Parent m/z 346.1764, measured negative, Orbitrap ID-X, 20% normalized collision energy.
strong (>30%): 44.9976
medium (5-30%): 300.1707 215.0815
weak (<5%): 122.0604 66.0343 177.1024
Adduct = [M+HCOO]-
Formula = C17H23N3O2
Fragments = 300.1707 C17H22N3O2-
Smiles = COc1ccc(NC(=O)NCC#CCN2CCCCC2)cc1
